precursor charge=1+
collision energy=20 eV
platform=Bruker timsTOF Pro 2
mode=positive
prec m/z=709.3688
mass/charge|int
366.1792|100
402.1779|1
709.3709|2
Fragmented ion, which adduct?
[2M+Na]+
What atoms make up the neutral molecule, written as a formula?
C19H25N3O3
Which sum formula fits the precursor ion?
C38H50N6NaO6+
Which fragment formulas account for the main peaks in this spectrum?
366.1792 C19H25N3NaO3+
